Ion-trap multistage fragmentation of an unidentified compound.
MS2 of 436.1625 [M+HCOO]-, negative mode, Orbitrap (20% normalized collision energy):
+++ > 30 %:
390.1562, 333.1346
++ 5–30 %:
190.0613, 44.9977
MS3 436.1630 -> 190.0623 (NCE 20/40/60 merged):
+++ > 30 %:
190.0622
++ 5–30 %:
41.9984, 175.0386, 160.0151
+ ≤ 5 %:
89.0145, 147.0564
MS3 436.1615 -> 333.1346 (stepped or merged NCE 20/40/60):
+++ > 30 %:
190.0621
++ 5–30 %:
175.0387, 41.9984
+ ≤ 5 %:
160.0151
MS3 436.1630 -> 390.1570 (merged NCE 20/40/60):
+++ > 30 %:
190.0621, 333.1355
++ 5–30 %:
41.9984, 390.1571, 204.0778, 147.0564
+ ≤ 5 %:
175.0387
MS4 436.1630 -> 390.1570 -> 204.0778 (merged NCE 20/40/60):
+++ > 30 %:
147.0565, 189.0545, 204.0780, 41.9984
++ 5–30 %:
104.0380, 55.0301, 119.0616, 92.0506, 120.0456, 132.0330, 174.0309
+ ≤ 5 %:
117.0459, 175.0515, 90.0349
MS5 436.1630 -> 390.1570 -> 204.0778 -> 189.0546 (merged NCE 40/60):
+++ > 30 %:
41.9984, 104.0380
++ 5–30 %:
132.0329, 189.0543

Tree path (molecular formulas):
C22H22N5O5- -(C13H14N2O3)-> C9H8N3O2-
C22H22N5O5- -(CH2O2)-> C21H20N5O3- -(C11H10N2O)-> C10H10N3O2- -(CH3)-> C9H7N3O2-
formula	C21H21N5O3
smiles	Cc1cc(C(=O)NCCc2c[nH]c3ccccc23)c2c(=O)n(C)c(=O)n(C)c2n1
name	N-[2-(1H-INDOL-3-YL)ETHYL]-1,3,7-TRIMETHYL-2,4-DIOXO-1H,2H,3H,4H-PYRIDO[2,3-D]PYRIMIDINE-5-CARBOXAMIDE
